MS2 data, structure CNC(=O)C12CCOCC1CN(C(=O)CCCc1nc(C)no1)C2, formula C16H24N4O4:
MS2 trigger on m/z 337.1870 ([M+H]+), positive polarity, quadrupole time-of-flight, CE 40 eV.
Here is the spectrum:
strong (> 30 %): 153.0668	126.0920	185.1292
medium (5–30 %): 125.0721	154.0866	167.1193
weak (≤ 5 %): 82.0661	97.0769	96.0449	97.0658	83.0250
